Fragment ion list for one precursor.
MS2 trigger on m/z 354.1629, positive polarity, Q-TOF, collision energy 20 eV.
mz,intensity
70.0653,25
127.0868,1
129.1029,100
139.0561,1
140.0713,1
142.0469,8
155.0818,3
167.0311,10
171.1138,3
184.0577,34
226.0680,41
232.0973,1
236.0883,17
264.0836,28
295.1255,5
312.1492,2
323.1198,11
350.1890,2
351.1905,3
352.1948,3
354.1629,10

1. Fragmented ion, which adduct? [M+H]+
2. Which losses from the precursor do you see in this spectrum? CH5N (methylamine) to 323.1198
3. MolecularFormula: C17H21F2N3O3
4. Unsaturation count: 8
5. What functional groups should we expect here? amide; benzene ring; pyrrolidine; aryl fluoride
6. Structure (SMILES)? CNC(=O)C1CCCN1C(=O)CC(NC(C)=O)c1c(F)cccc1F
